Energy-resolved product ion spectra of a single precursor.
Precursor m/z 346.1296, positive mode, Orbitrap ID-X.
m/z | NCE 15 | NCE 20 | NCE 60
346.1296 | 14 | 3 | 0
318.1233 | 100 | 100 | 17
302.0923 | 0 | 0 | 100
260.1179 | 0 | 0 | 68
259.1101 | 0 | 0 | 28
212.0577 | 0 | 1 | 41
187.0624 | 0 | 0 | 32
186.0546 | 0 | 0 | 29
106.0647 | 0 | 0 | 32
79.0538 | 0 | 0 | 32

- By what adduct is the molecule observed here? [M+H]+
- Peak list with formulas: 186.0546 C11H8NO2+, 79.0538 C6H7+
- Give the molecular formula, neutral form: C19H15N5O2
- Molecular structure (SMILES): Cc1ccc(-n2nnnc2-c2cnc3cc4c(cc3c2C)OCO4)cc1
